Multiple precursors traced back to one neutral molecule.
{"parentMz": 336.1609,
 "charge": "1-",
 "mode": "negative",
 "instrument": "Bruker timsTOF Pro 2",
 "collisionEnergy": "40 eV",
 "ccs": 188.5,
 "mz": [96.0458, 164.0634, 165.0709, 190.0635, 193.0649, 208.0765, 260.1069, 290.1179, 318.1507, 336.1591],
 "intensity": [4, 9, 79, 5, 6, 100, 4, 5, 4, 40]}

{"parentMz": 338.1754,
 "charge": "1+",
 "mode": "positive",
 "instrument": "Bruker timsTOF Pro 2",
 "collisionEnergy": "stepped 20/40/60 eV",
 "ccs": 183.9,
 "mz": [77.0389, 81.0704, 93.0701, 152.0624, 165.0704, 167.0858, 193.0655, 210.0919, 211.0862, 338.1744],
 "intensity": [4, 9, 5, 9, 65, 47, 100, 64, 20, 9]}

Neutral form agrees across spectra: 337.1682 from 336.1609 as [M-H]-, 337.1681 from 338.1754 as [M+H]+.
Formula	C21H23NO3
Fragments	from the [M+H]+ precursor, 210.0919 C14H12NO+, 193.0655 C14H9O+, 167.0858 C13H11+, 165.0704 C13H9+, 81.0704 C6H9+
Smiles	O=C(NC1(CCO)CCOCC1)c1ccc2c(c1)Cc1ccccc1-2
Name	N-[4-(2-hydroxyethyl)oxan-4-yl]-9H-fluorene-2-carboxamide
